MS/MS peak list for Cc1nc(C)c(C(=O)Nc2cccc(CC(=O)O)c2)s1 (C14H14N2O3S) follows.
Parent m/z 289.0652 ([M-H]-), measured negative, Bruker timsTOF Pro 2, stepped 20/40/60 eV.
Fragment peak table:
- large (>30%): 245.075 [C13H13N2OS-] / 70.996
- medium (5-30%): 112.022 [C5H6NS-] / 132.046 [C8H6NO-]
Collision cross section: 170.2
